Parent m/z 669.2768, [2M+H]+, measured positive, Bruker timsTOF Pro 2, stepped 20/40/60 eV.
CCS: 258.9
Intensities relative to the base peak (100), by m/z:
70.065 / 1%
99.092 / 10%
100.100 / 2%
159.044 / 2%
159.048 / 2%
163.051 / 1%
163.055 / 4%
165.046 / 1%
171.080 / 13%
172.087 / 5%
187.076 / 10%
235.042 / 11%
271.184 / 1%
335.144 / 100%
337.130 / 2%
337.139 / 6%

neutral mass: 334.1351
formula: C17H22N2O3S
smiles: c12ccccc1c(OCC)ccc2S(=O)(=O)N1CCN(C)CC1
